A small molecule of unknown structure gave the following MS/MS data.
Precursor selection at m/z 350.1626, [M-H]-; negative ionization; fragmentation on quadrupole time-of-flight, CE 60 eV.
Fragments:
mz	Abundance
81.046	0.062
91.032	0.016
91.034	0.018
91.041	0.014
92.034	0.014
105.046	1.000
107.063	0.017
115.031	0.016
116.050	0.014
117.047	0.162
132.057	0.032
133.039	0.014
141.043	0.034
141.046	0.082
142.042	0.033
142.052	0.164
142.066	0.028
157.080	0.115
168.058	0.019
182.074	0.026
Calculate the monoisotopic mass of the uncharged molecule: 351.1695. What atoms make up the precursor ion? C19H20N5O2-. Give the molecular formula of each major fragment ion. 157.080 C10H9N2-; 142.042 C8H4N3-; 141.046 C9H5N2-; 132.057 C7H6N3-; 117.047 C7H5N2-; 105.046 C6H5N2-; 81.046 C4H5N2-. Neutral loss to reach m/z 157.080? C9H11N3O2. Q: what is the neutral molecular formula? C19H21N5O2. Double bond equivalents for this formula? 12. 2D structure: COC1CC(c2ncc[nH]2)N(C(=O)c2ccc(-n3nccc3C)cc2)C1.
